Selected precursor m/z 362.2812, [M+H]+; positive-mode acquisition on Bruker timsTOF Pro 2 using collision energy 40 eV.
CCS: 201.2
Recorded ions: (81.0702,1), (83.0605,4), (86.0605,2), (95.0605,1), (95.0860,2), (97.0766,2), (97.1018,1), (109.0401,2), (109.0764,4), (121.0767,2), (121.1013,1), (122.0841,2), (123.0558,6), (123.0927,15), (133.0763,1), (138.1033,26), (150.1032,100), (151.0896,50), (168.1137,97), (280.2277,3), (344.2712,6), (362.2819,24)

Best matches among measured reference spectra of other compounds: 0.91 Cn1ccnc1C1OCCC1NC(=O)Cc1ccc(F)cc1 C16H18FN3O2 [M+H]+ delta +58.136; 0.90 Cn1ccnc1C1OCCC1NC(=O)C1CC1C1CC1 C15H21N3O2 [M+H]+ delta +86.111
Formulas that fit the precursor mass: C20H40ClNO2 (-2.3 ppm), C21H35N3O2 (+2.8 ppm), C18H39N3O2S (-6.6 ppm), C19H34F3N3 (+9.5 ppm); 11 CHNOPSFCl formulas within 10 ppm
Assigned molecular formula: C21H35N3O2
Proposed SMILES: C1CC(C(C)(C)CC)CCC1CC(=O)NC1CCOC1c1nccn1C
Library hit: N-[(2S,3S)-2-(1-methyl-1H-imidazol-2-yl)oxolan-3-yl]-2-[4-(2-methylbutan-2-yl)cyclohexyl]acetamide
